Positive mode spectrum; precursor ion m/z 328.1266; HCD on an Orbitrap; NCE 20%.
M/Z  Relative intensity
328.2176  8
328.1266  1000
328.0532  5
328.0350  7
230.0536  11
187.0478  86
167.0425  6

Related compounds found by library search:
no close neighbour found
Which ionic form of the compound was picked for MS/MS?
[M+H]+
Determine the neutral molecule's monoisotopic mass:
327.1195
Candidate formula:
C15H16F3N3O2
Fragment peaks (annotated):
187.0478 C8H6F3N2+
Enter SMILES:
O=C(NC1CCC(O)CC1)c1c(C(F)(F)F)nc2ccccn12
